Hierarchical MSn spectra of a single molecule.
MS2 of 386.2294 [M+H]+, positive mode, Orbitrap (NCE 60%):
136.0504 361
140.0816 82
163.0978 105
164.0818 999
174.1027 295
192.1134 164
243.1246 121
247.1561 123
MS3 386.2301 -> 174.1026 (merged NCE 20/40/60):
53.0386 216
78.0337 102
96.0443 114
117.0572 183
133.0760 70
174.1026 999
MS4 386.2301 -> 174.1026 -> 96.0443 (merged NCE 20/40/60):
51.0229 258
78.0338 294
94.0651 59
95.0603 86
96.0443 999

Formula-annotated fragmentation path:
C19H28N7O2+ -(C9H16N4O2)-> C10H12N3+
Formula	C19H27N7O2
Smiles	CCOc1ccnc(NC2CCN(c3nc(C(=O)N(C)C)nc(C)c3C)C2)n1
